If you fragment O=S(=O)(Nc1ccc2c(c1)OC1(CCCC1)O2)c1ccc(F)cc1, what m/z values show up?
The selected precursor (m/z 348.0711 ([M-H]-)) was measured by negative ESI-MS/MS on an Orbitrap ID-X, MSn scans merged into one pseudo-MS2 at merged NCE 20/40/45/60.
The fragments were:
**Big peaks [above 30% of base peak]** 95.0299, 158.9912, 348.0694
**Mid-size peaks [5-30%]** 174.0022, 320.0746, 110.0408, 75.0237, 63.9621
